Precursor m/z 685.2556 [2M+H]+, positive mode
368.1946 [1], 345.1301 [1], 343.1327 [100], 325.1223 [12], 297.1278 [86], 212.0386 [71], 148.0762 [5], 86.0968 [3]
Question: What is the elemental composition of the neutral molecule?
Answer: C15H22N2O5S
Question: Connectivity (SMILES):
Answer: CN(C)S(=O)(=O)c1ccc(C(=O)NC(C(=O)O)C(C)(C)C)cc1
Question: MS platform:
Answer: Bruker timsTOF Pro 2
Question: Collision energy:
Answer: 20/40/60 eV combined
Question: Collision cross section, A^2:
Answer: 256.1
